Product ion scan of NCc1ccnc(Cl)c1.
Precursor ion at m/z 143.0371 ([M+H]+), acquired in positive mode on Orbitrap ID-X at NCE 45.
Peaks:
tall [> 30 %]: 114.0105
medium [5–30 %]: 126.0106	107.0604	98.9996	90.0338	80.0494
short [≤ 5 %]: 143.0373	108.0682	91.0416	78.0338
